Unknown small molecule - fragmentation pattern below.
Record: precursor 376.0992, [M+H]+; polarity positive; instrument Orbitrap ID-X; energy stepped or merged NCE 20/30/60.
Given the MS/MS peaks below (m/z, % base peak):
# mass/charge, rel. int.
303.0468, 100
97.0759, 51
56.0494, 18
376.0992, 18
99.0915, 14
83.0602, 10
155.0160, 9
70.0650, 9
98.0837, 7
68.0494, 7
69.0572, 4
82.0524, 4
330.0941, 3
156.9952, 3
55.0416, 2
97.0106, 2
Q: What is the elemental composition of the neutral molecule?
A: C14H21N3O5S2
Q: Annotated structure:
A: CCNC(=O)CN1CCN(S(=O)(=O)c2cc(C(=O)O)sc2C)CC1
